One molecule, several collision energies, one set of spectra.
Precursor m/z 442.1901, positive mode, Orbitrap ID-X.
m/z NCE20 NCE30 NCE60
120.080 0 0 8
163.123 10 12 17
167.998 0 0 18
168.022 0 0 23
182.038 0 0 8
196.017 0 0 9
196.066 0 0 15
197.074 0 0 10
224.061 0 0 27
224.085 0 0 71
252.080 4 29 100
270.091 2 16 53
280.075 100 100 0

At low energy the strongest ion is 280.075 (C12H14N3O3S+), but at high energy 252.080 (C11H14N3O2S+) outgrows it.
Which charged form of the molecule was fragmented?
[M+H]+
Product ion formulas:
280.075 C12H14N3O3S+, 252.080 C11H14N3O2S+, 168.022 C6H6N3OS+, 163.123 C10H15N2+
Best-fit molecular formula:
C22H27N5O3S
Canonical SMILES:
O=C(Cn1ncc2c(c1=O)N(CC(C)C)C(=O)CS2)N1CCN(c2ccccc2)CC1
